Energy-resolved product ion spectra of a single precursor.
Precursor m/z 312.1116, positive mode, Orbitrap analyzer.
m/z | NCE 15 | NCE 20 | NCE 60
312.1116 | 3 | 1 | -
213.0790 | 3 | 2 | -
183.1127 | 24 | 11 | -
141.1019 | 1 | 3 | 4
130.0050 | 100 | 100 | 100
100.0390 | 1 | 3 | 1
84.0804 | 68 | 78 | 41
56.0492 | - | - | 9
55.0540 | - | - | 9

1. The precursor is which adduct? [M+H]+
2. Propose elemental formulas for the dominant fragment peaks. 183.1127 C9H15N2O2+; 130.0050 C5H5ClNO+; 84.0804 C5H10N+
3. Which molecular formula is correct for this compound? C14H18ClN3O3
4. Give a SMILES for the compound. CC(=O)NCC(=O)N1CCC(Oc2ccncc2Cl)CC1
